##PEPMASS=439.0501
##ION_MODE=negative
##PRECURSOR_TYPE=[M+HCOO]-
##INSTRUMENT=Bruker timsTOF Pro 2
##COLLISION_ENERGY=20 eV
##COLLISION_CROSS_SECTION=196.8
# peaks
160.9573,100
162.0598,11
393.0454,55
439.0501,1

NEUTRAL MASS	394.0521
CANDIDATE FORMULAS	C15H20Cl2N2O4S (-0.5 ppm), C16H14F4O5S (+5.3 ppm), C10H16ClN8O3PS (+6.8 ppm), C12H13F2N4O7P (+7.4 ppm); 223 CHNOPSFCl formulas within 10 ppm
FORMULA	C15H20Cl2N2O4S
FRAGMENTS	393.0454 C15H19Cl2N2O4S-, 162.0598 C6H12NO2S-, 160.9573 C6H3Cl2O-
NEUTRAL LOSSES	CH2O2 (formic acid from the adduct) to 393.0454
SMILES	CC1CCN(C(=O)NCCOc2ccc(Cl)c(Cl)c2)CCS1(=O)=O
